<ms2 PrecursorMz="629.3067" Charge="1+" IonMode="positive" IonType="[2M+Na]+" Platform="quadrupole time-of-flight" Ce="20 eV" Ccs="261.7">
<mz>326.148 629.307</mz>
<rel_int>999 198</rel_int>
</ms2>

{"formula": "C16H21N3O3", "precursor_ion": "C32H42N6NaO6+"}
